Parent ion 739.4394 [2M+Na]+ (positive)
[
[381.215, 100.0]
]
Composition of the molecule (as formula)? C21H30N2O3. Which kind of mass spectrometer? Bruker timsTOF Pro 2. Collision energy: 40 eV. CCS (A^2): 278.6.
